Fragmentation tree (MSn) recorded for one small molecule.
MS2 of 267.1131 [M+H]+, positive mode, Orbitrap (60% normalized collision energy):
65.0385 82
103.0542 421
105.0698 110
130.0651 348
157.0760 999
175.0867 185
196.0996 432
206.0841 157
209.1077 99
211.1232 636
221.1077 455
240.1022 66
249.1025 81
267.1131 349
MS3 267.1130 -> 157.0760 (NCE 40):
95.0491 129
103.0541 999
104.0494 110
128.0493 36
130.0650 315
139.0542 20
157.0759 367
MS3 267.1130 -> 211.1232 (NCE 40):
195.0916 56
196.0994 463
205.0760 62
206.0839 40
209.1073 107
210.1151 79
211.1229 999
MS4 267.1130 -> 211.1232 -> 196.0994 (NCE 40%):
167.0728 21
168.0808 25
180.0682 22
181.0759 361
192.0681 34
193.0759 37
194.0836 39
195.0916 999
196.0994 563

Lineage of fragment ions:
C16H15N2O2+ -(C6H6O2)-> C10H9N2+
C16H15N2O2+ -(C2O2)-> C14H15N2+ -(CH3)-> C13H12N2+
1. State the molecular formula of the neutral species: C16H14N2O2
2. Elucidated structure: c1(O)cc(-c2cnc3cc(C)c(C)cc3n2)ccc1O
3. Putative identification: Tyrphostin AG1433
